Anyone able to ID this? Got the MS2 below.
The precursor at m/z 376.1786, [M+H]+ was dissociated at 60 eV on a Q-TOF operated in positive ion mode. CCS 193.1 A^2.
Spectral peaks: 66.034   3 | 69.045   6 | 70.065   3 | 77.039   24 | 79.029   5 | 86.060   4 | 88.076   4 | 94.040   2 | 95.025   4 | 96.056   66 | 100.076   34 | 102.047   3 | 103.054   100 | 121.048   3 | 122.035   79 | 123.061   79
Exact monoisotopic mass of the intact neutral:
375.1707
Proposed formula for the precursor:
C18H23FN5O3+
Seeing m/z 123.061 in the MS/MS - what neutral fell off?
C10H15N5O3
Key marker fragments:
100.076 = methylene-morpholinium; 77.039 = phenyl
State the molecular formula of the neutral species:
C18H22FN5O3
Key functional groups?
amide, urea, benzene ring, morpholine, pyrazole, aryl fluoride
SMILES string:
O=C(NCCc1cccc(F)c1)Nc1ccn(CC(=O)N2CCOCC2)n1
